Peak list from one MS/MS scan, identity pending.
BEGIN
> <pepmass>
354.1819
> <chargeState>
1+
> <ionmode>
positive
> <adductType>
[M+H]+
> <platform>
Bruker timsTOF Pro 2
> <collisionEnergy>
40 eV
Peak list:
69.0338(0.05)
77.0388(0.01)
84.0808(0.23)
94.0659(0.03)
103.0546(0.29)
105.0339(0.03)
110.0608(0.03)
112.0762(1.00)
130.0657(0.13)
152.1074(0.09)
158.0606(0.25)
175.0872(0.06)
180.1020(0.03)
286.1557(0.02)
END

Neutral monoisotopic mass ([M+H]+): 354.1819 - 1.0073 = 353.1746 Da
We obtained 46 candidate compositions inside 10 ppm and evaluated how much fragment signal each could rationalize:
C20H23N3O3 +1.9 ppm, 100%
C15H24ClN7O +4.4 ppm, 100%
C14H24N7O2P +4.9 ppm, 100%
Fragment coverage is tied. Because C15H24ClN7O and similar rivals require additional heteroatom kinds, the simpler C20H23N3O3 is chosen (+1.9 ppm; RDBE 11).
Identify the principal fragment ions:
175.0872 C10H11N2O+, loss of C10H13NO2
158.0606 C10H8NO+, loss of C10H16N2O2
152.1074 C9H14NO+, loss of C11H10N2O2
130.0657 C9H8N+, loss of C11H16N2O3
112.0762 C6H10NO+, loss of C14H14N2O2
105.0339 C7H5O+, loss of C13H19N3O2
84.0808 C5H10N+, loss of C15H14N2O3; tetrahydropyridinium (piperidine type)
69.0338 C4H5O+, loss of C16H19N3O2
The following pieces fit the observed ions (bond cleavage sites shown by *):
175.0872 *NCc1coc(-c2ccccc2)n1
158.0606 *Cc1coc(-c2ccccc2)n1
152.1074 *C1CCN(C(=O)C2CC2)CC1
84.0808 *C1CCN(*)CC1
Structure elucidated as O=C(NCc1coc(-c2ccccc2)n1)C1CCN(C(=O)C2CC2)CC1; its formula is C20H23N3O3.
